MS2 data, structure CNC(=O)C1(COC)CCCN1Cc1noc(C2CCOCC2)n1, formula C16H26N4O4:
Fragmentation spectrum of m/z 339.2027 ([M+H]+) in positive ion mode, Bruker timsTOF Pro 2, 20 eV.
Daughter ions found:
+++ [> 30 %]:
114.0917, 185.1293
++ [5–30 %]:
153.1029, 280.1660, 307.1769, 339.2030
+ [≤ 5 %]:
126.0921
